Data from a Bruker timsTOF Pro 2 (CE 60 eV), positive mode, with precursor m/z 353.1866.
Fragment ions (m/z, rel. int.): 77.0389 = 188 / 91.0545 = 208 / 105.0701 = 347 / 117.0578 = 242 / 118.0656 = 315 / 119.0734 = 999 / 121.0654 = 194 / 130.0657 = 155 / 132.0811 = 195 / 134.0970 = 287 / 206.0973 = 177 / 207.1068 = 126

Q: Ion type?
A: [M+H]+
Q: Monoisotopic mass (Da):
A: 352.1787
Q: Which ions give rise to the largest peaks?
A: 134.0970 C9H12N+; 132.0811 C9H10N+; 121.0654 C8H9O+; 119.0734 C8H9N+; 118.0656 C8H8N+; 117.0578 C8H7N+; 105.0701 C8H9+; 91.0545 C7H7+
Q: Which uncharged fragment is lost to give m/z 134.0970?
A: C12H13NO3
Q: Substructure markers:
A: 91.0545 = benzyl/tropylium, 77.0389 = phenyl
Q: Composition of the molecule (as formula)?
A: C21H24N2O3
Q: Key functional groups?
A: amide, lactam, alcohol, benzene ring
Q: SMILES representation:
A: CCc1ccccc1N1CC(C(=O)NCc2cccc(CO)c2)CC1=O
